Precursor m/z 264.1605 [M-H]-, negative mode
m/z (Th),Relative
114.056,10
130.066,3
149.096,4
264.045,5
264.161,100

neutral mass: 265.1678
candidate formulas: C15H23NO3 (-0.1 ppm), C8H23N7OS (-2.7 ppm), C10H24ClN5O (+3.2 ppm), C9H24N5O2P (+3.8 ppm); 6 CHNOPSFCl formulas within 5 ppm
formula: C15H23NO3
fragments: 149.096 C10H13O-; 114.056 C5H8NO2-
smiles: CC(C)=CC1C(C(=O)NC2CC(C(=O)O)C2)C1(C)C
instrument: Orbitrap ID-X
collision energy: NCE 20%
